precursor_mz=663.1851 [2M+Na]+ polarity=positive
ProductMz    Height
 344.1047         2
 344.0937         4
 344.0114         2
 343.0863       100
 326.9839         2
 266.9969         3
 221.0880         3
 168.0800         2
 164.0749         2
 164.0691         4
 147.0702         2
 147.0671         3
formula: C16H14F2N2O3
smiles: O=C(CN1C(=O)C2CC=CCC2C1=O)Nc1cc(F)ccc1F
name: N-(2,5-difluorophenyl)-2-(1,3-dioxo-2,3,3a,4,7,7a-hexahydro-1H-isoindol-2-yl)acetamide
instrument: Bruker timsTOF Pro 2
collision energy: 60 eV
ccs: 239.0
